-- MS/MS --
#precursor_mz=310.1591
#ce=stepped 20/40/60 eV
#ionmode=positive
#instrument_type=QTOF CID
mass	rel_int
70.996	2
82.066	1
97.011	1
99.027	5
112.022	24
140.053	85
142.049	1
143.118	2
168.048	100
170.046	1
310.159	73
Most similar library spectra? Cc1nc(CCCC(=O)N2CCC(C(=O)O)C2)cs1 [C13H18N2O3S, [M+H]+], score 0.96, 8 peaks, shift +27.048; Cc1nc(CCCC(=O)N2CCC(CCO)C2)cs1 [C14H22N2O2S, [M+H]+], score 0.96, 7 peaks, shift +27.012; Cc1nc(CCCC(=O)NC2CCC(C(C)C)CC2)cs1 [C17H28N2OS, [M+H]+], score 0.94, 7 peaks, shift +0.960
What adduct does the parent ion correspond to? [M+H]+
Molecular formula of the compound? C15H23N3O2S
Note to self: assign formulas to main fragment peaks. 168.048 C8H10NOS+; 140.053 C7H10NS+; 112.022 C5H6NS+
Which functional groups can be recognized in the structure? amide; lactam; thiazole
Please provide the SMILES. CCN1CCCN(C(=O)CCCc2csc(C)n2)CC1=O
Compound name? 1-ethyl-4-[4-(2-methyl-1,3-thiazol-4-yl)butanoyl]-1,4-diazepan-2-one
